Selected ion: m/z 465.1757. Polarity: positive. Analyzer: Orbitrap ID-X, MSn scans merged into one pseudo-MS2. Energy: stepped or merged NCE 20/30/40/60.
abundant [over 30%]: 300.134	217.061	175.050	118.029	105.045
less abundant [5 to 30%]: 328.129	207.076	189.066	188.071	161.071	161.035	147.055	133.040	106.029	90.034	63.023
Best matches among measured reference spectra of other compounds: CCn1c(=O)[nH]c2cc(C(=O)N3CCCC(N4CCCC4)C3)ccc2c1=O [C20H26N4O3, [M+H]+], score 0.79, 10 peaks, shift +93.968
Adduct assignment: [M+H]+
Molecular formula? C24H24N4O6
Groups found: amide, benzene ring, piperidine, pyrimidine
Identify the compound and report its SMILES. CCn1c(=O)[nH]c2cc(C(=O)N3CCC(C(=O)Nc4ccc5c(c4)OCO5)CC3)ccc2c1=O
